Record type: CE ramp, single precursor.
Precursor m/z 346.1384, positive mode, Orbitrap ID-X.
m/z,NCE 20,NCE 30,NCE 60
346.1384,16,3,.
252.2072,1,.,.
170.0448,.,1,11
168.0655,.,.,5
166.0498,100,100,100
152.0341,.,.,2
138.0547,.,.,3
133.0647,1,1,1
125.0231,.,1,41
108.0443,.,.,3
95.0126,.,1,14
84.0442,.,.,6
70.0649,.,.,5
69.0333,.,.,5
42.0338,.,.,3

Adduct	[M+H]+
Fragments	166.0498 C8H8NO3+; 95.0126 C5H3O2+
Formula	C17H19N3O5
Smiles	COc1cc(=O)n(C)cc1C(=O)N1CCN(C(=O)c2ccco2)CC1
